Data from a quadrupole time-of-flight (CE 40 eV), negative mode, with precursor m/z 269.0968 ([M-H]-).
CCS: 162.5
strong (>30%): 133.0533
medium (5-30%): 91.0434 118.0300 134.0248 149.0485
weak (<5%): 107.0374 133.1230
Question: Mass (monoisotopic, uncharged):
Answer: 270.1038
Question: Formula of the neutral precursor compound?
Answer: C12H18N2O3S
Question: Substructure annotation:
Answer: amide; sulfonamide; benzene ring
Question: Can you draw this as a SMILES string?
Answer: CCN(CC)S(=O)(=O)c1ccc(NC(C)=O)cc1
